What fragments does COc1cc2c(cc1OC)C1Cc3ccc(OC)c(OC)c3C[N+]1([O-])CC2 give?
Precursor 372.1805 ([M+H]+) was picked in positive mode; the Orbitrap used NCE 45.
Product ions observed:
135.0804   11.6
149.0595   78.7
150.0674   33.7
163.0753   17.7
164.0831   90.2
165.0909   73.4
166.0624   10.6
181.0858   28.4
190.0862   60.1
191.0940   11.1
192.1018   24.4
208.0968   47.0
324.1595   22.4
338.1386   24.5
340.1540   12.1
354.1697   100.0
